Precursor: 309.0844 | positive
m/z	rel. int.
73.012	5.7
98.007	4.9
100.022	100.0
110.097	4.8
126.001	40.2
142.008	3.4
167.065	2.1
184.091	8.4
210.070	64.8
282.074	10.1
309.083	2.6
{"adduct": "[M+H]+", "neutral_mass": "308.0766", "formula": "C13H16N4OS2", "precursor_ion": "C13H17N4OS2+", "rdbe": "8", "groups": "amide; thiazole", "smiles": "Cc1ncsc1C(=O)Nc1nnc(CC2CCCC2)s1", "instrument": "Bruker timsTOF Pro 2", "collision_energy": "40 eV", "ccs": "178.0"}
